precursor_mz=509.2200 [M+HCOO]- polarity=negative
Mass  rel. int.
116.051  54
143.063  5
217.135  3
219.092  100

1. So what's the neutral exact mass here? 464.2212
2. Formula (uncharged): C29H28N4O2
3. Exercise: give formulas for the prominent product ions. 219.092 C15H11N2-; 143.063 C9H7N2-; 116.051 C8H6N-
4. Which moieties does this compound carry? amide, benzene ring, piperidine, pyrazole
5. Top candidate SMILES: O=C(NCc1ccccc1)C1CCN(C(=O)c2cn(-c3ccccc3)nc2-c2ccccc2)CC1
6. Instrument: Bruker timsTOF Pro 2
7. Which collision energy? 60 eV
8. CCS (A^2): 232.0
